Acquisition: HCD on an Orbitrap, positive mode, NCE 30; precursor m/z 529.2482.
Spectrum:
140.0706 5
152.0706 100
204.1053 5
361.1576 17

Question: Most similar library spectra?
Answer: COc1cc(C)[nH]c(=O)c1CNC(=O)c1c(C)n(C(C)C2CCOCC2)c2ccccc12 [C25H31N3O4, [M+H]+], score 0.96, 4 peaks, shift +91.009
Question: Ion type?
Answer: [M+H]+
Question: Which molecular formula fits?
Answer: C27H36N4O5S
Question: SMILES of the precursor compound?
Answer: CCS(=O)(=O)N1CCC(C(C)n2c(C)c(C(=O)NCc3c(OC)cc(C)[nH]c3=O)c3ccccc32)CC1
